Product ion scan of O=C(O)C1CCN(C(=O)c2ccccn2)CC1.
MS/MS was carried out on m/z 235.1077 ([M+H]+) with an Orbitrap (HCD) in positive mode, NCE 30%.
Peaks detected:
84.0807	5
96.0443	65
112.0756	14
124.0393	81
135.0552	28
189.1022	100
217.0972	41
235.1078	28
